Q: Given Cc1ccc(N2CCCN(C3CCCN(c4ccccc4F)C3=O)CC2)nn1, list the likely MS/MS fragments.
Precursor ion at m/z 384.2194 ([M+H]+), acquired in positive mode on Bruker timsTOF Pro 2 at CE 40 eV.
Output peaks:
# s above 30% of base peak
150.1029 [C8H12N3+]	164.0873 [C10H11FN+]
# m 5-30%
122.0716 [C6H8N3+]	136.0878	148.0873 [C8H10N3+]	176.1188 [C10H14N3+]	247.1245 [C14H16FN2O+]	249.1403 [C14H18FN2O+]
# w below 5%
98.0968 [C6H12N+]	138.1033	162.0718 [C10H9FN+]	178.1337 [C10H16N3+]	219.1300 [C13H16FN2+]	221.1454 [C13H18FN2+]	384.2199 [C21H27FN5O+]
Ion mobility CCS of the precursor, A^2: 187.9
